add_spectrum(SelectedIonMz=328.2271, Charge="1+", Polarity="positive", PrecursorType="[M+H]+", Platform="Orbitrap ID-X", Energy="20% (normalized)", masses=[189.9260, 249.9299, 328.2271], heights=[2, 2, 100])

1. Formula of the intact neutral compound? C21H29NO2
